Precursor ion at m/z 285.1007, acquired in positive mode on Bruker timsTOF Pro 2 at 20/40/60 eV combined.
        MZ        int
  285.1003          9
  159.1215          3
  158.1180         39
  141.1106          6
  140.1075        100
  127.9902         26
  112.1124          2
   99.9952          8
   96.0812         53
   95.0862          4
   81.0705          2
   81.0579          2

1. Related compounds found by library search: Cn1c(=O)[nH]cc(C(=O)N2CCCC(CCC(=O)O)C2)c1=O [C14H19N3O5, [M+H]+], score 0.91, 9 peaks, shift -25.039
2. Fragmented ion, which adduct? [M+H]+
3. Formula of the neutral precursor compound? C13H17ClN2O3
4. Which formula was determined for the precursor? C13H18ClN2O3+
5. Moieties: carboxylic acid, amide, piperidine, aryl chloride
6. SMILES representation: c1[nH]c(C(=O)N2CCCC(CCC(=O)O)C2)cc1Cl
